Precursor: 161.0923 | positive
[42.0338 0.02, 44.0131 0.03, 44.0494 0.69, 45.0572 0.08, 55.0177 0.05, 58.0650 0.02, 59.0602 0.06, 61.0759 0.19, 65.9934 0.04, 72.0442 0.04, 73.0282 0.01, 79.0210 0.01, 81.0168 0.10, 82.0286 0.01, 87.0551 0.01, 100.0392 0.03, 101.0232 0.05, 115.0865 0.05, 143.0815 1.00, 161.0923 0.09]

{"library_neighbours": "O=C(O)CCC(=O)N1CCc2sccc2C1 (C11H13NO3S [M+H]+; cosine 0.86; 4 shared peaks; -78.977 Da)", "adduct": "[M+H]+", "formula": "C6H12N2O3", "smiles": "O=C(CCC(=O)O)NN(C)C", "name": "Daminozide", "instrument": "Orbitrap ID-X", "collision_energy": "merged NCE 20/30/60"}
